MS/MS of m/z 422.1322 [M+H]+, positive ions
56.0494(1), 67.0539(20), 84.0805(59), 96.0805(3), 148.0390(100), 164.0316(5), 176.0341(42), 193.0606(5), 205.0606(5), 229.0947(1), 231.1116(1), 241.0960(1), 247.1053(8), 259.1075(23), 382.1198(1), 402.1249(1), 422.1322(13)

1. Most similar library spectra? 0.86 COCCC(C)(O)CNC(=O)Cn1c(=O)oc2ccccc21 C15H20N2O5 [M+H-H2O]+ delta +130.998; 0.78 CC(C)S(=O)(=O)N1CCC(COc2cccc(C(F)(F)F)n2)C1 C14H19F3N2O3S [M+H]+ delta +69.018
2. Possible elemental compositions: C20H18F3N3O4 (0.0 ppm), C10H22ClF6N7S (-0.2 ppm), C11H20F4N7O4P (-0.3 ppm), C16H28N3O4PS2 (-2.3 ppm), C17H26Cl2FN5S (-4.9 ppm); 104 CHNOPSFCl formulas within 5 ppm
3. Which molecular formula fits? C20H18F3N3O4
4. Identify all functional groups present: amide; benzene ring; pyridine; pyrrolidine; trifluoromethyl
5. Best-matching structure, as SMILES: O=C(Cn1c(=O)oc2ccccc21)N1CCC(COc2cccc(C(F)(F)F)n2)C1
6. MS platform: Orbitrap ID-X
7. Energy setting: NCE 30
